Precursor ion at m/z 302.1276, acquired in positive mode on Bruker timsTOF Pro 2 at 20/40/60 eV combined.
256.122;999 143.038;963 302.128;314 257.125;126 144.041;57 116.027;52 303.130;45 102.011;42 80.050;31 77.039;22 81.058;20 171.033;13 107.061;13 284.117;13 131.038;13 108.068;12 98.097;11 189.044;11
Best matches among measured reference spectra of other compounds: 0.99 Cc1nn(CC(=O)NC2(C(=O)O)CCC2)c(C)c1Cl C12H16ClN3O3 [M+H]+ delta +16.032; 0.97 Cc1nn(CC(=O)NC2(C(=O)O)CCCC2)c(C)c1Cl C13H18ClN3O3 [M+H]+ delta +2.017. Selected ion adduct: [M+H]+. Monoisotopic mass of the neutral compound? 301.1193. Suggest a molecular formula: C13H20ClN3O3. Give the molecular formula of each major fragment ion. 256.122 C12H19ClN3O+, 143.038 C6H8ClN2+, 80.050 C5H6N+. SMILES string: Cc1nn(CC(=O)NC(CC(C)C)C(=O)O)c(C)c1Cl.
